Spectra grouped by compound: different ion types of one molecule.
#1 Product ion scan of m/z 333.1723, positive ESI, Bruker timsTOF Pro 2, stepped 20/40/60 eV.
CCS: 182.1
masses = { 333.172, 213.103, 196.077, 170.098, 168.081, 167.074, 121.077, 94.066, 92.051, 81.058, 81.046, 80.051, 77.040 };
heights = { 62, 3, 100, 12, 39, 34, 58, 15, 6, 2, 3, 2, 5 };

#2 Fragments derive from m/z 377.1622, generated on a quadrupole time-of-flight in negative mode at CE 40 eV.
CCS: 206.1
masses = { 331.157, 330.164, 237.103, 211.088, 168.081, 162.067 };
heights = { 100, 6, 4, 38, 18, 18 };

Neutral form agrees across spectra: 332.1650 from 333.1723 as [M+H]+; 332.1640 from 377.1622 as [M+HCOO]-.
- Neutral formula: C20H20N4O
- What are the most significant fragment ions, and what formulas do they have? from the [M+H]+ precursor, 196.077 C13H10NO+; 168.081 C12H10N+; 167.074 C12H9N+; 121.077 C7H9N2+; 94.066 C6H8N+
- Give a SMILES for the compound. O=C(NC1CCc2[nH]ncc2C1)c1cccc(Nc2ccccc2)c1
